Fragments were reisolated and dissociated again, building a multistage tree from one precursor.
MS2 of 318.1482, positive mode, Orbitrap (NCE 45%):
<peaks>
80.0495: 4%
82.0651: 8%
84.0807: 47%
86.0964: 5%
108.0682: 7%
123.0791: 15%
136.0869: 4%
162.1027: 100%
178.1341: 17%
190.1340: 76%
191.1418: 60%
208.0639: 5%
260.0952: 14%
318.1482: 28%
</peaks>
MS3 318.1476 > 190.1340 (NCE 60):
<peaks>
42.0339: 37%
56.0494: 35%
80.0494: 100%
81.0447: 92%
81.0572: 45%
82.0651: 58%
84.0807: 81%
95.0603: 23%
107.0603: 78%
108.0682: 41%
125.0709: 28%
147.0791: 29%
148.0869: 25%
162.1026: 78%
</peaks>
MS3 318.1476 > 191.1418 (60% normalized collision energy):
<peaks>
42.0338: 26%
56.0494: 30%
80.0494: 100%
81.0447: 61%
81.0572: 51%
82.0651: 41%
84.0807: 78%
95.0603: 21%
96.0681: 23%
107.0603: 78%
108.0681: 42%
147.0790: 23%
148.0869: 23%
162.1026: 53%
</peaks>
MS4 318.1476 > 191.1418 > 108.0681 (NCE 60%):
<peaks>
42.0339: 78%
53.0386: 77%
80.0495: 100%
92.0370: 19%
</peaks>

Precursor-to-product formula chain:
C16H21ClN5+ -(C5H5ClN2)-> C11H16N3+
C16H21ClN5+ -(C5H4ClN2)-> C11H17N3+ -(C5H9N)-> C6H8N2+
ADDUCT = [M+H]+
FORMULA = C16H20ClN5
SMILES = Cc1cc(CNc2ccc(Cl)cn2)nc(N2CCCCC2)n1
